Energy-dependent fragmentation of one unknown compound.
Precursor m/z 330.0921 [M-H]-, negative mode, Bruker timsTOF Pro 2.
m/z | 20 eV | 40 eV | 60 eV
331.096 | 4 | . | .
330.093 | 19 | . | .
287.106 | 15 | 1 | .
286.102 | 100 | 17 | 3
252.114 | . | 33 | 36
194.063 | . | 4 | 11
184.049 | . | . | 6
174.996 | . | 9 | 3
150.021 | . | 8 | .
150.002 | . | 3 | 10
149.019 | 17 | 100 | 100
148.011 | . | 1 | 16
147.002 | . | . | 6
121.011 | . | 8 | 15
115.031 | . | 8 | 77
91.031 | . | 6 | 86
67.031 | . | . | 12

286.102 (C15H16N3OS-) is most intense at low collision energy but is overtaken by 149.019 (C7H5N2S-) at high collision energy.
Q: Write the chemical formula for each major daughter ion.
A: 286.102 C15H16N3OS-; 149.019 C7H5N2S-; 148.011 C7H4N2S-; 67.031 C3H3N2-
Q: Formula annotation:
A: C16H17N3O3S
Q: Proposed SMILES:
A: O=C(O)C1C2CCCC2CN1C(=O)c1ccc(-c2cc[nH]n2)s1
